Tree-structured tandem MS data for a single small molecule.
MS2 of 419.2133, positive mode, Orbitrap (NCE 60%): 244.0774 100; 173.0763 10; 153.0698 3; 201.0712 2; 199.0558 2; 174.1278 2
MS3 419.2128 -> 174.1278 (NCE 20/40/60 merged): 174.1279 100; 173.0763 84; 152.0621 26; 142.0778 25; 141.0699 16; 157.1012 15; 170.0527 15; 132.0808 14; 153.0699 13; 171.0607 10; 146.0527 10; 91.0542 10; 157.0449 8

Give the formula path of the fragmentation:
C26H28FN2O2+ -(C14H12FNO2)-> C12H16N+
{"adduct": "[M+H]+", "formula": "C26H27FN2O2", "name": "Aticaprant", "smiles": "Cc1cc(C)cc(C2CCCN2Cc2ccc(Oc3ccc(C(N)=O)cc3F)cc2)c1"}
